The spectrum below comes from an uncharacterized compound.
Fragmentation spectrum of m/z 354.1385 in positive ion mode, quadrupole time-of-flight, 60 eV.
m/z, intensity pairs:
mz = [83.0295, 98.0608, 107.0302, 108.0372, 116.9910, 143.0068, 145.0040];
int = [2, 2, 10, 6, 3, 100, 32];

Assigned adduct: [M+H]+. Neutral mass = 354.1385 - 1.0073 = 353.1312 Da.
Mass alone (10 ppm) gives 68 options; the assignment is C17H21ClFN3O2, error +1.7 ppm, RDBE 8.
Product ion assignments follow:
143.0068 C7H5ClF+, loss of C10H17N3O2
108.0372 C7H5F+, loss of C10H17ClN3O2
107.0302 C7H4F+, loss of C10H18ClN3O2
Suggested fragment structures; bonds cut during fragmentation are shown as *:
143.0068 *Cc1ccc(Cl)cc1F
108.0372 *Cc1ccc(*)cc1F
107.0302 *Cc1ccc(*)cc1F
Answer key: (2R)-N-[(3R)-1-[(4-chloro-2-fluorophenyl)methyl]pyrrolidin-3-yl]-6-oxopiperidine-2-carboxamide (C17H21ClFN3O2); SMILES C1CC(NC(=O)C2CCCC(=O)N2)CN1Cc1ccc(Cl)cc1F
